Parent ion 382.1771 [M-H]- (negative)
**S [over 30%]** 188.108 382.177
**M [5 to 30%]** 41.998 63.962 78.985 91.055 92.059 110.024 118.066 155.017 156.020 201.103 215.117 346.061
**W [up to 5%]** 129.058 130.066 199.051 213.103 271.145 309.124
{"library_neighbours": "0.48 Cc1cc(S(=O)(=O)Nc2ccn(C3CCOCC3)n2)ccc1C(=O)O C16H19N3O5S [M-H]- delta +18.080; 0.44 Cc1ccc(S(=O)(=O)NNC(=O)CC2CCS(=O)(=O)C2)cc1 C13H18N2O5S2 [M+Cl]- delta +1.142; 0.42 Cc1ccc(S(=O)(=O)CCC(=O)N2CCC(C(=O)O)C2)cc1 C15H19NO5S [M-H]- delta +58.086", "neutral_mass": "383.1845", "formula": "C21H25N3O4", "diagnostic_ions": "41.998 = cyanate", "smiles": "CCCC(=O)Nc1ccc2c(c1)CN(C(=O)c1ccco1)C(C(=O)N(C)C)C2", "name": "7-BUTANAMIDO-2-(FURAN-2-CARBONYL)-N,N-DIMETHYL-1,2,3,4-TETRAHYDROISOQUINOLINE-3-CARBOXAMIDE", "instrument": "Orbitrap ID-X, MSn scans merged into one pseudo-MS2", "collision_energy": "NCE 20/40/45/60 merged"}
